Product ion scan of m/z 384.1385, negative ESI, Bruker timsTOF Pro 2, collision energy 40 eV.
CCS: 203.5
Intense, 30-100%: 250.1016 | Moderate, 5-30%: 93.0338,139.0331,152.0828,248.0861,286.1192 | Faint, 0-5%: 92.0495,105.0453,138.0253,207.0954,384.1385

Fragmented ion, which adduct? [M-H]-. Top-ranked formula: C20H23N3O3S. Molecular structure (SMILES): O=C(Nc1nc(C2CC2)cs1)C1CCCN(C(=O)COc2ccccc2)C1.
